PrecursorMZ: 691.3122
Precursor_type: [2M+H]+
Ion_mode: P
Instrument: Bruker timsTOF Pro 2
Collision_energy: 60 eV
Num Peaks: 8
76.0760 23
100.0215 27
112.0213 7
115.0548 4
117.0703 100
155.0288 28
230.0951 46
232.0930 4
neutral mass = 345.1511
formula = C18H23N3O2S
name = 1-(2,3-dihydro-1H-inden-1-yl)-1-(3-hydroxypropyl)-3-[(2-methyl-1,3-thiazol-5-yl)methyl]urea
smiles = Cc1ncc(CNC(=O)N(CCCO)C2CCc3ccccc32)s1
